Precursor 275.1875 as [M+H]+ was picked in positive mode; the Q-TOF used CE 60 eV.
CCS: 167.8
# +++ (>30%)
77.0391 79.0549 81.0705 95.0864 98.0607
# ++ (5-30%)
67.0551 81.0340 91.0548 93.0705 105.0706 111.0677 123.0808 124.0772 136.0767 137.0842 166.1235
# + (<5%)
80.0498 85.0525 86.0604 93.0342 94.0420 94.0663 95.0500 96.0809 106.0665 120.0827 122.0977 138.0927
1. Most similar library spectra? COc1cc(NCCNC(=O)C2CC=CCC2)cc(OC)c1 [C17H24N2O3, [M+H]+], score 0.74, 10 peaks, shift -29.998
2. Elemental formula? C15H22N4O
3. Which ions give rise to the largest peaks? 98.0607 C5H8NO+; 81.0705 C6H9+; 79.0549 C6H7+
4. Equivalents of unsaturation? 7
5. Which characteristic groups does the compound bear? amide
6. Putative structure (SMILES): O=C(NCCn1cnnc1C1CC1)C1CC12CCCC2
